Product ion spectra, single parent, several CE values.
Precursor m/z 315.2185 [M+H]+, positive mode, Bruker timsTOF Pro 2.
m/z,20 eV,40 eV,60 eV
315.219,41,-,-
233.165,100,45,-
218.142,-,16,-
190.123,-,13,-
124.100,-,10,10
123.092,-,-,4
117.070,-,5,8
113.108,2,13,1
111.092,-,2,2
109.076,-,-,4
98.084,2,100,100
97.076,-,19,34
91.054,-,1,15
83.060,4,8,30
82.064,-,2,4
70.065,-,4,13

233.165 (C14H21N2O+) rules the low-energy spectrum, and 98.084 (C5H10N2+) rules the high-energy one.
FRAGMENTS: 233.165 C14H21N2O+, 218.142 C13H18N2O+, 190.123 C12H16NO+, 124.100 C7H12N2+, 113.108 C6H13N2+, 98.084 C5H10N2+, 97.076 C5H9N2+, 91.054 C7H7+
FORMULA: C18H26N4O
SMILES: OC(Cc1ccccc1)CN1CCN(C)C(c2nccn2C)C1
